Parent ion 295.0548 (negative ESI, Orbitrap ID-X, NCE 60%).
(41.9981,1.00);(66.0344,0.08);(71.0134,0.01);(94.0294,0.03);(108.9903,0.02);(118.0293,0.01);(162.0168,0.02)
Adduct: [M-H]-
Formula: C10H11F3N2O5
Fragments: 41.9981 CNO-
Class: Nucleosides, nucleotides, and analogues > Pyrimidine nucleosides > Pyrimidine 2-deoxyribonucleosides
Groups: alcohol; pyrimidine; trifluoromethyl
Smiles: O=c1[nH]c(=O)n(C2CC(O)C(CO)O2)cc1C(F)(F)F
Name: Trifluridine
